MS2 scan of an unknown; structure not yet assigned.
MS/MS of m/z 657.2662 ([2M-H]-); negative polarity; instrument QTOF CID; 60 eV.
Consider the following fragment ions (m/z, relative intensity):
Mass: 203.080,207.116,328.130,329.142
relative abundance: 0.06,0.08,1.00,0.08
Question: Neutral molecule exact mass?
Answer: 329.1376
Question: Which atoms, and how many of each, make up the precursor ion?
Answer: C34H37N6O8-
Question: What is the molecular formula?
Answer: C17H19N3O4
Question: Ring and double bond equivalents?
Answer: 10
Question: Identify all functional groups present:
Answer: ester; amide; methoxy; pyridine; piperidine
Question: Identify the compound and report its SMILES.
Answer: COC(=O)c1cccn1C1CCN(C(=O)c2ccc(O)nc2)CC1
